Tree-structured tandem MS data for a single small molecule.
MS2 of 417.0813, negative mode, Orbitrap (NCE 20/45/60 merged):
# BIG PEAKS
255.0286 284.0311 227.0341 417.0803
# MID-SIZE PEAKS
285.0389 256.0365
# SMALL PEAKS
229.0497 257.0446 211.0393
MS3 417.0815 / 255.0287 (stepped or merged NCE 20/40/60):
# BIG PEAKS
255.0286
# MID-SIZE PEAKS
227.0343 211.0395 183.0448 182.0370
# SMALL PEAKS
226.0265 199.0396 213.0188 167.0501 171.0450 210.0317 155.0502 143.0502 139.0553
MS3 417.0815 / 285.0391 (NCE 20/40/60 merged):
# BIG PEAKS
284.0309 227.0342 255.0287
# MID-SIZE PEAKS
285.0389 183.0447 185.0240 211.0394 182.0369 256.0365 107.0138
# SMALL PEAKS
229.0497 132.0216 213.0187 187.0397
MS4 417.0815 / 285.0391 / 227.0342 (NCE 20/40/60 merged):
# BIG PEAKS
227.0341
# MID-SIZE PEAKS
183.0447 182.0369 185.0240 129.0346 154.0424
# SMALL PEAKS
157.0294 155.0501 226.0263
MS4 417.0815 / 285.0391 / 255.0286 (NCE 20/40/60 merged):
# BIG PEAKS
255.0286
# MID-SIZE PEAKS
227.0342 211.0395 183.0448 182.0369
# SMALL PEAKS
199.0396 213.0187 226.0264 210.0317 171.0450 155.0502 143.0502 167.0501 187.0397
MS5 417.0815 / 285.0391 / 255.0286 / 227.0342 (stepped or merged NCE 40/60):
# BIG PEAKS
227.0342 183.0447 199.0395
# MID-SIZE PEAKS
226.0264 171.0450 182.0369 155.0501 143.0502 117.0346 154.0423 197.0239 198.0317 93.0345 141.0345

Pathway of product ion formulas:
C20H17O10-, minus C6H10O5 gives C14H7O5-
C20H17O10-, minus C5H8O4 gives C15H9O6-, minus C2H2O2 gives C13H7O4-
C20H17O10-, minus C5H8O4 gives C15H9O6-, minus CH2O gives C14H7O5-, minus CO gives C13H7O4-
ADDUCT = [M-H]-
FORMULA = C20H18O10
NP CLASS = Shikimates and Phenylpropanoids > Flavonoids
SMILES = c1(=O)c(OC2OCC(O)C(O)C2O)c(-c2ccc(O)cc2)oc2cc(O)cc(O)c12
